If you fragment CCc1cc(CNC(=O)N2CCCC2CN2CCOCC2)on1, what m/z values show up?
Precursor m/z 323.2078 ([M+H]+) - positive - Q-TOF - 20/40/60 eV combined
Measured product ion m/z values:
1) x=82.0660 height=64
2) x=84.0817 height=632
3) x=100.0764 height=21
4) x=110.0606 height=134
5) x=127.0873 height=45
6) x=139.0872 height=167
7) x=171.1501 height=999
8) x=197.1292 height=33
9) x=236.1402 height=160
10) x=323.2085 height=445
